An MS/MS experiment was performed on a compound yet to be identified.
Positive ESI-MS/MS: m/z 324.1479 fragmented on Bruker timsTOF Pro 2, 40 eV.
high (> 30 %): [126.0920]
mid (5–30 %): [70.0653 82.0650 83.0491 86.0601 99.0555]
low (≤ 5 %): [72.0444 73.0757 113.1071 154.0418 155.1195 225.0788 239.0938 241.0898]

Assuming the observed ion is [M+H]+, M is 324.1479 - 1.0073 = 323.1406 Da.
Of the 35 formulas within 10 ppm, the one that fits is C16H22ClN3O2 (+1.8 ppm, RDBE 7).
Breaking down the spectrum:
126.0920 C7H12NO+, loss of C9H11ClN2O
99.0555 C4H7N2O+, loss of C12H16ClNO
86.0601 C4H8NO+, loss of C12H15ClN2O
83.0491 C5H7O+, loss of C11H16ClN3O
82.0650 C5H8N+, loss of C11H15ClN2O2
72.0444 C3H6NO+, loss of C13H17ClN2O
70.0653 C4H8N+, loss of C12H15ClN2O2
Parts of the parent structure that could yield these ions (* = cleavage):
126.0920 *CCNC(=O)CC(*)(C)C
86.0601 *CCNC(=O)C*
83.0491 *C(=O)CC(*)(C)C
Annotated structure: N-(4-chloro-2-methylphenyl)-2-(7,7-dimethyl-5-oxo-1,4-diazepan-1-yl)acetamide (C16H22ClN3O2), Cc1cc(Cl)ccc1NC(=O)CN1CCNC(=O)CC1(C)C
